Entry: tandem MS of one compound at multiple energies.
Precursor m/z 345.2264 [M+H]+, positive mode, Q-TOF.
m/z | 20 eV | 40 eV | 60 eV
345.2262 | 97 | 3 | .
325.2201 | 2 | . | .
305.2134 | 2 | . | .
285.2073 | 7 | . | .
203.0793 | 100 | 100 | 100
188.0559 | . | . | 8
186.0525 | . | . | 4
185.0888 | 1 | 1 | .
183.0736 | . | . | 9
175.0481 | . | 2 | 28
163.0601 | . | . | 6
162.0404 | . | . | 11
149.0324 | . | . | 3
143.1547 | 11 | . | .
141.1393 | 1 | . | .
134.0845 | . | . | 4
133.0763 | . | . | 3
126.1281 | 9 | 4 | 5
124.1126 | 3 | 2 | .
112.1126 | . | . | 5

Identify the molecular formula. C17H27F3N4. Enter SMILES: CN1CCC(C)(CNCc2c(C(F)(F)F)nc3n2CCCC3)CC1.
